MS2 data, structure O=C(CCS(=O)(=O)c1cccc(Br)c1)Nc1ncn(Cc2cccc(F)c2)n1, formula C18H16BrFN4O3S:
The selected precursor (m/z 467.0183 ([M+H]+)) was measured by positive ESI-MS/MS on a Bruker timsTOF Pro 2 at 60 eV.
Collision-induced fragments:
#	ProductMz	relative abundance	ion
1	83.0299	4
2	96.0036	9
3	109.0456	100	C7H6F+
4	158.9443	3
5	174.9222	19
6	193.0885	4	C9H10FN4+
7	202.9167	31
Collision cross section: 205.5
